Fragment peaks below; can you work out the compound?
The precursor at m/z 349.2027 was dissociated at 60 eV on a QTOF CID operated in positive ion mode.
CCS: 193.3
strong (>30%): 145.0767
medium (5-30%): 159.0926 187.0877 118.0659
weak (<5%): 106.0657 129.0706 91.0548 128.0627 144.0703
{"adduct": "[M+H]+", "formula": "C21H24N4O", "smiles": "Cc1cccc2[nH]c(CCC(=O)N3CC(N)C(c4ccccc4)C3)nc12", "name": "1-[(3S,4R)-3-amino-4-phenylpyrrolidin-1-yl]-3-(4-methyl-1H-1,3-benzodiazol-2-yl)propan-1-one"}
